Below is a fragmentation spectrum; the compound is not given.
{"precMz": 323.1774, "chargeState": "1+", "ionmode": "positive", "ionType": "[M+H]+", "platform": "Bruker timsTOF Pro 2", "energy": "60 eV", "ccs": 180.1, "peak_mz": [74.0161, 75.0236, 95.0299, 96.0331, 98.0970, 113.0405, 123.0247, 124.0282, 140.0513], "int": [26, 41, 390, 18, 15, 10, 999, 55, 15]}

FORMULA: C17H23FN2O3
SMILES: N(CCC(=O)N1CCC(C)(OC)CC1)C(=O)c1ccc(F)cc1
